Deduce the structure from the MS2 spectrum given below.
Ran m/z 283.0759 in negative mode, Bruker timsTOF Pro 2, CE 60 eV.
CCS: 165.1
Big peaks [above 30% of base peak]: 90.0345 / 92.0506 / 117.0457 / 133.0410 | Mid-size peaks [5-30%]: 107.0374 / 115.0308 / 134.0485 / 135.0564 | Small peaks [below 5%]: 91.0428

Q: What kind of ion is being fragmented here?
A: [M-H]-
Q: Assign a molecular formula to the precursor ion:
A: C12H15N2O4S-
Q: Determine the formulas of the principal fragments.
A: 135.0564 C7H7N2O-; 134.0485 C7H6N2O-; 133.0410 C7H5N2O-; 117.0457 C7H5N2-; 115.0308 C7H3N2-; 92.0506 C6H6N-; 91.0428 C6H5N-; 90.0345 C6H4N-
Q: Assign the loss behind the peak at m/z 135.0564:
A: C5H8O3S
Q: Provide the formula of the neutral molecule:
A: C12H16N2O4S
Q: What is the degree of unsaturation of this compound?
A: 6
Q: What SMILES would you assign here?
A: NC(=O)c1ccc(NS(=O)(=O)CC2CCCO2)cc1
